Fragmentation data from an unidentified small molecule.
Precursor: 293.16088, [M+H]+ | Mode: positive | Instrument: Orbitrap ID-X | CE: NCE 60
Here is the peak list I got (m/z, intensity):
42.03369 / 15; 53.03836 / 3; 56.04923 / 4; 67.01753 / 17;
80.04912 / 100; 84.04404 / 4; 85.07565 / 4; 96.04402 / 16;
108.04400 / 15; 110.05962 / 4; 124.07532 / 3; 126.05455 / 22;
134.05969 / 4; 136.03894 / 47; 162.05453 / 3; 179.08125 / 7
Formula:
C14H20N4O3
Which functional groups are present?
amide; urea; pyridine; piperazine
Translate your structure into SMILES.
CCNC(=O)N1CCN(C(=O)c2ccn(C)c(=O)c2)CC1
